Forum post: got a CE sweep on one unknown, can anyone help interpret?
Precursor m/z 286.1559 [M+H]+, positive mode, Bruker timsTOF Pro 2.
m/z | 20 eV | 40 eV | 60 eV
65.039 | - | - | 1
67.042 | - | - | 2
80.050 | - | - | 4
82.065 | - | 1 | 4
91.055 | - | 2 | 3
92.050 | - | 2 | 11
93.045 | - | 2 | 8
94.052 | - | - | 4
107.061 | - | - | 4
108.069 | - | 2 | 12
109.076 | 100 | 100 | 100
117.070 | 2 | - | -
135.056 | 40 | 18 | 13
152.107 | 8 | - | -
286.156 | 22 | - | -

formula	C16H19N3O2
smiles	N(C(=O)Nc1ccncc1C)C(CO)Cc1ccccc1
